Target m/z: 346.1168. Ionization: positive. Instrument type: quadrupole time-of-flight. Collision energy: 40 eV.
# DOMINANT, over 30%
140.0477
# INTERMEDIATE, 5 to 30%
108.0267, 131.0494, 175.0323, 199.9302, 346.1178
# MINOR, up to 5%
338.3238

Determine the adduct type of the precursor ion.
[M+Na]+
What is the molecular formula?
C18H17N3O3
MS2 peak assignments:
140.0477 C8H7NNa+; 131.0494 C9H7O+
Which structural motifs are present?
amide; aniline nitrogen; benzene ring; furan
In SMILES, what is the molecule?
c1ccc2c(c1)N(Cc1nc(-c3ccco3)oc1C)C(C(N)=O)C2
